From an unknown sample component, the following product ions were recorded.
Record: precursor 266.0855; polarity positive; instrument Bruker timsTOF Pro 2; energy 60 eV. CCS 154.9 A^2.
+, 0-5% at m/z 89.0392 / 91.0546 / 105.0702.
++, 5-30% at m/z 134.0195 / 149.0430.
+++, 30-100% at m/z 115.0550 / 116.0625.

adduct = [M+H]+
neutral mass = 265.0773
precursor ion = C13H16NO3S+
fragments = 149.0430 C9H9S+, 134.0195 C8H6S+, 116.0625 C9H8+, 115.0550 C9H7+, 91.0546 C7H7+
diagnostic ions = 91.0546 = benzyl/tropylium
formula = C13H15NO3S
rdbe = 7
smiles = C(=O)(NCCC(=O)O)C1SCCc2ccccc21
name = 3-[(3,4-dihydro-1H-2-benzothiopyran-1-yl)formamido]propanoic acid
